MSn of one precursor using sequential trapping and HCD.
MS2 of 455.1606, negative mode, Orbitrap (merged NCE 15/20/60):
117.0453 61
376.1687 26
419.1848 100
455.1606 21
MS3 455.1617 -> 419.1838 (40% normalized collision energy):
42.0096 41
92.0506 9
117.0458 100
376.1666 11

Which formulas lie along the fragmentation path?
C22H24ClN6O3- -(ClH)-> C22H23N6O3-
{"adduct": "[M+Cl]-", "formula": "C22H24N6O3", "smiles": "COc1ccc(C2C(C(=O)NCc3nnnn3-c3ccccc3)CCC(=O)N2C)cc1"}
